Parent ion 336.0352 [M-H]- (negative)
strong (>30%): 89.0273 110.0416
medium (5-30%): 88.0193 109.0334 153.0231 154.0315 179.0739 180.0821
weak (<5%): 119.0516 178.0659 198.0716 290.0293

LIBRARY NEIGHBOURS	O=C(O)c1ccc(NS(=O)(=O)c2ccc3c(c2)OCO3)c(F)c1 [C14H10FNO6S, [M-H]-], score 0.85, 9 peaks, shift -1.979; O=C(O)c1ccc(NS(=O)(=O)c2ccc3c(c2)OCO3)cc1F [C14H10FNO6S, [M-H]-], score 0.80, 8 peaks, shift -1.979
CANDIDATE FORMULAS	C15H12FNO5S (+1.3 ppm), C13H14F3NO2S2 (+2.0 ppm), C10H15N3O6S2 (+6.7 ppm), C21H5F2N3 (-7.9 ppm); 100 CHNOPSFCl formulas within 10 ppm
FORMULA	C15H12FNO5S
FRAGMENTS	290.0293 C14H9FNO3S-; 154.0315 C7H5FNO2-; 110.0416 C6H5FN-; 89.0273 C6H3N-; 88.0193 C6H2N-
NAME	4-(1,3-dihydro-2-benzofuran-5-sulfonamido)-3-fluorobenzoic acid
SMILES	O=C(O)c1ccc(NS(=O)(=O)c2ccc3c(c2)COC3)c(F)c1
INSTRUMENT	Bruker timsTOF Pro 2
COLLISION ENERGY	60 eV
CCS	175.0
